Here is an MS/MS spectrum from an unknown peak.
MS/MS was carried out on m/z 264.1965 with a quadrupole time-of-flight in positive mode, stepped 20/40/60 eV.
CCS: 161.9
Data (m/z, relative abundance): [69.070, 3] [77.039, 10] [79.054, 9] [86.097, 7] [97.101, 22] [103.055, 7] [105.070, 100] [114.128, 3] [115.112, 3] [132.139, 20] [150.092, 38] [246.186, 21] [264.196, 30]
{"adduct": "[M+H]+", "formula": "C16H25NO2", "smiles": "C(C)(C)(C)C(CCO)NC(=O)Cc1ccc(C)cc1"}
